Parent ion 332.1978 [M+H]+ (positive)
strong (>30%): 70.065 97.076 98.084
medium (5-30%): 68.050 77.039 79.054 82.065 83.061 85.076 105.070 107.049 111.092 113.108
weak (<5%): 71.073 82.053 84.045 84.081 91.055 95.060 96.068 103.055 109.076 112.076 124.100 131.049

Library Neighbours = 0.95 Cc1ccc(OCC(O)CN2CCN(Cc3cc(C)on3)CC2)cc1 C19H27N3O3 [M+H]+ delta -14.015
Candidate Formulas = C18H25N3O3 (+2.8 ppm), C12H27F2N3O5 (-4.1 ppm), C13H25F4N3O2 (+6.7 ppm); 23 CHNOPSFCl formulas within 10 ppm
Formula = C18H25N3O3
Smiles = C(c1cc(C)on1)N1CCN(CC(O)COc2ccccc2)CC1
Instrument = Bruker timsTOF Pro 2
Collision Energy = 60 eV
Ccs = 180.9
